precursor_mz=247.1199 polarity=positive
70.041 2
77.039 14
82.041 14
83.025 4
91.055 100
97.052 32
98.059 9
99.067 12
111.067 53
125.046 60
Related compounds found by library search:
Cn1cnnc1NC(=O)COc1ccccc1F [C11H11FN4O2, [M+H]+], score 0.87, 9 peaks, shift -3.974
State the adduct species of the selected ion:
[M+H]+
What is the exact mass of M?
246.1117
Formula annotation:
C12H14N4O2
MS2 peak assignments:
125.046 C4H5N4O+, 111.067 C4H7N4+, 97.052 C3H5N4+, 91.055 C7H7+, 77.039 C6H5+
Any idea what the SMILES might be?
c1(NC(=O)COc2ccc(C)cc2)nncn1C
MS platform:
Bruker timsTOF Pro 2
Collision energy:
60 eV
